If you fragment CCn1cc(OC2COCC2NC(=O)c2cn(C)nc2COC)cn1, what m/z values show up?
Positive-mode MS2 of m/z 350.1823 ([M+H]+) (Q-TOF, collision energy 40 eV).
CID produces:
86.061 4 C4H8NO+
109.041 5 C5H5N2O+
120.056 3 C6H6N3+
122.072 3 C6H8N3+
123.056 63 C6H7N2O+
125.071 9 C6H9N2O+
138.067 22 C6H8N3O+
148.051 11 C7H6N3O+
150.067 14 C7H8N3O+
153.066 39 C7H9N2O2+
162.067 5 C8H8N3O+
178.098 18 C9H12N3O+
187.062 11
188.073 4
189.078 5
204.066 6
205.073 100
215.093 5
217.109 5
233.104 26
Ion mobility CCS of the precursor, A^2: 181.8
